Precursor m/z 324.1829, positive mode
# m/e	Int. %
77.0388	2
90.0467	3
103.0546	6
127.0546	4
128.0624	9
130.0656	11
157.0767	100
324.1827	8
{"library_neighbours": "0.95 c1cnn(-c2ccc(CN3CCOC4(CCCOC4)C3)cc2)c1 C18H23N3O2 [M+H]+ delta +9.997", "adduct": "[M+H]+", "candidate_formulas": "C15H30FNOS2 (+1.0 ppm), C18H21N5O (+3.1 ppm), C13H27FN3O3P (-5.5 ppm), C13H21F4N5 (+7.2 ppm), C16H31Cl2NO (-8.2 ppm); 21 CHNOPSFCl formulas within 10 ppm", "formula": "C18H21N5O", "diagnostic_ions": "77.0388 = phenyl", "groups": "tertiary amine; benzene ring; morpholine; pyrazole", "name": "2-[(1H-pyrazol-1-yl)methyl]-4-{[4-(1H-pyrazol-1-yl)phenyl]methyl}morpholine", "smiles": "c1cnn(CC2CN(Cc3ccc(-n4cccn4)cc3)CCO2)c1", "instrument": "Bruker timsTOF Pro 2", "collision_energy": "stepped 20/40/60 eV", "ccs": "177.2"}
